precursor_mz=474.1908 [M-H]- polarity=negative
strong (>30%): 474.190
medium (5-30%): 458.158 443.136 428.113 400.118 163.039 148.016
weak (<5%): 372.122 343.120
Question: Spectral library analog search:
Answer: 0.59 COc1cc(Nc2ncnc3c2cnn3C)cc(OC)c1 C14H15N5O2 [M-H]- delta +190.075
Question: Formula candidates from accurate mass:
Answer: C18H39Cl2N5OS2 (+1.6 ppm), C28H29NO6 (-3.0 ppm), C18H33ClF3N5O2S (-3.1 ppm), C18H32F3N3O6S (+3.5 ppm), C16H35ClN5O7P (+3.8 ppm); 100 CHNOPSFCl formulas within 5 ppm
Question: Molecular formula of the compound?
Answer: C28H29NO6
Question: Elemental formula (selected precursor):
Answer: C28H28NO6-
Question: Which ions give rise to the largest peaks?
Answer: 458.158 C27H24NO6-; 443.136 C26H21NO6-
Question: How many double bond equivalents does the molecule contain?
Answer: 15
Question: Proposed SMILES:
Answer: COc1cc(C=Cc2ccc(NC(=O)C=Cc3cc(OC)c(OC)c(OC)c3)cc2)cc(OC)c1
Question: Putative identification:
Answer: STAT3-IN-1
Question: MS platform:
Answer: Orbitrap ID-X, MSn scans merged into one pseudo-MS2
Question: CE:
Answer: NCE 20/40/45/60 merged
